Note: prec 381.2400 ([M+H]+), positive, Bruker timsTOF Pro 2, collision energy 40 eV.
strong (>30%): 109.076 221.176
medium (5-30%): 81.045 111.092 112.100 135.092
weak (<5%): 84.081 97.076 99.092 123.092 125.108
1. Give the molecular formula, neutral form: C21H28N6O
2. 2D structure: CCn1nccc1CN1CCN(C(C)c2nc(-c3ccc(C)cc3)no2)CC1
